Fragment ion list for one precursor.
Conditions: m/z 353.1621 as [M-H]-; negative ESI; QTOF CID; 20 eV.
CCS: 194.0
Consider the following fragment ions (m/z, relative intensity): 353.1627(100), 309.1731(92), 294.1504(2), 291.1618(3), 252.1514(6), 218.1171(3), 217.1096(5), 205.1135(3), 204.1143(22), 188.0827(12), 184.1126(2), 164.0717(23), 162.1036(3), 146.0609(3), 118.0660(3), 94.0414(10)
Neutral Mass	354.1692
Precursor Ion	C19H21N4O3-
Fragments	309.1731 C18H21N4O-, 217.1096 C11H13N4O-, 204.1143 C11H14N3O-, 188.0827 C10H10N3O-, 164.0717 C9H10NO2-, 146.0609 C9H8NO-, 118.0660 C8H8N-, 94.0414 C4H4N3-
Neutral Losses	CO2 (carbon dioxide) to 309.1731
Formula	C19H22N4O3
Rdbe	11
Groups	carboxylic acid; amide; aniline nitrogen; benzene ring; piperidine
Smiles	O=C(O)CN(Cc1ccccc1)C(=O)C1CCN(c2cnccn2)CC1
